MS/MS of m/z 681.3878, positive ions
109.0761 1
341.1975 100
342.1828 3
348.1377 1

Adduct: [2M+H]+
Formula: C19H24N4O2
Precursor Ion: C38H49N8O4+
Fragments: 341.1975 C19H25N4O2+
Smiles: C1(C(=O)NCc2cnn(CC)c2)CC(=O)N(Cc2ccc(C)cc2)C1
Instrument: Bruker timsTOF Pro 2
Collision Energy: 20 eV
Ccs: 247.8
